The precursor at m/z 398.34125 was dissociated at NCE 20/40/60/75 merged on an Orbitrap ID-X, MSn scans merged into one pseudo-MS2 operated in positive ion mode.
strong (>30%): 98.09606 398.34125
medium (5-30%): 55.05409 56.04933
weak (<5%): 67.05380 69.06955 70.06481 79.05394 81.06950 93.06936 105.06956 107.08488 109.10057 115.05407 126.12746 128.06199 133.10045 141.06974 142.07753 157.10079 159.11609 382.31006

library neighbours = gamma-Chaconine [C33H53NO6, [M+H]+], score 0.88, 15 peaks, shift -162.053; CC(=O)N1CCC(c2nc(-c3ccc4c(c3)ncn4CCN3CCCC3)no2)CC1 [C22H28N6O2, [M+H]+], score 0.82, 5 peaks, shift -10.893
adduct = [M+H]+
formula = C27H43NO
class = Lipids and lipid-like molecules > Steroids and steroid derivatives
name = Solanidine
smiles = CC1CCC2C(C)C3C(CC4C5CC=C6CC(O)CCC6(C)C5CCC43C)N2C1
reported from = Solanum tuberosum, Veratrum taliense and others
